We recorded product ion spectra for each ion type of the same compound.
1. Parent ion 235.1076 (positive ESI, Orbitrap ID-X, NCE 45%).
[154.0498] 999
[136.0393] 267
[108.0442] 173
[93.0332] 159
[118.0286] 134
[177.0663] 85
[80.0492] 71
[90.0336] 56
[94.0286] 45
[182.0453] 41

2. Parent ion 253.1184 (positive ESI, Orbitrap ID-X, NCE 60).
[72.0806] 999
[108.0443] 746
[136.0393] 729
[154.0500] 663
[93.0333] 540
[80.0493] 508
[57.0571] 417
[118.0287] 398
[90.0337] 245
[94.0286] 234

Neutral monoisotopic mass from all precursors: 252.1109 from 235.1076 as [M+H-H2O]+; 252.1111 from 253.1184 as [M+H]+.
MolecularFormula: C12H16N2O4
Fragment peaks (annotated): from the [M+H-H2O]+ precursor, 177.0663 C9H9N2O2+, 136.0393 C7H6NO2+, 118.0286 C7H4NO+, 108.0442 C6H6NO+, 80.0492 C5H6N+
Molecular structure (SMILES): Cc1nc(C(=O)N(C)CC(C)O)ccc1C(=O)O
